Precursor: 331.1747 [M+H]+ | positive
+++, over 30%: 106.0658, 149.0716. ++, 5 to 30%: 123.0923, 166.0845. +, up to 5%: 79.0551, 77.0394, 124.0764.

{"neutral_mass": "330.1667", "formula": "C15H21F3N4O", "fragments": "166.0845 C7H11F3N+, 149.0716 C8H9N2O+", "smiles": "Cc1cccnc1CNC(=O)NC1CCN(CC(F)(F)F)CC1", "instrument": "Bruker timsTOF Pro 2", "collision_energy": "40 eV", "ccs": "179.4"}
